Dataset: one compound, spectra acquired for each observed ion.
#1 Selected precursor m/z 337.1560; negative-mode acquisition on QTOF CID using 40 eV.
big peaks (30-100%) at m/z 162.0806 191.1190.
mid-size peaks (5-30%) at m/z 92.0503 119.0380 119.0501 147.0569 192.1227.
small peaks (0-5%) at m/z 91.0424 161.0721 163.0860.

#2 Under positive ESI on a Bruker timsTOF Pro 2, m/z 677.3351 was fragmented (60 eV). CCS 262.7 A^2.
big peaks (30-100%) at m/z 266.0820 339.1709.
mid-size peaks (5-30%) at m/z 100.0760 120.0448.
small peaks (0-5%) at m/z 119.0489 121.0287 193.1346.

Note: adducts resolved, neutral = 338.1633 from 337.1560 as [M-H]-; 338.1639 from 677.3351 as [2M+H]+.
formula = C20H22N2O3
fragments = from the [2M+H]+ precursor, 339.1709 C20H23N2O3+; 266.0820 C16H12NO3+; 120.0448 C7H6NO+; 119.0489 C8H7O+; 100.0760 C5H10NO+
name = N-[4-(diethylcarbamoyl)phenyl]-2,3-dihydro-1-benzofuran-2-carboxamide
smiles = C1c2ccccc2OC1C(=O)Nc1ccc(C(=O)N(CC)CC)cc1
